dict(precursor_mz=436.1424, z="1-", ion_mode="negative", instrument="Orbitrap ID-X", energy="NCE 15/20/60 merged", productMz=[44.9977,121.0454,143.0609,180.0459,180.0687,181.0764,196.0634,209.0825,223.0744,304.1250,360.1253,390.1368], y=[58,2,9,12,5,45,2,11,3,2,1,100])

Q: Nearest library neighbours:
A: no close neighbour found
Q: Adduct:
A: [M+HCOO]-
Q: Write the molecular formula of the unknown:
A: C21H18FN5O2
Q: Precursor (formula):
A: C22H19FN5O4-
Q: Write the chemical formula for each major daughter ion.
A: 390.1368 C21H17FN5O2-
Q: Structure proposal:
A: Cc1c(C(=O)NC(CO)c2ccc(F)cc2)nnn1-c1cccc2cnccc12
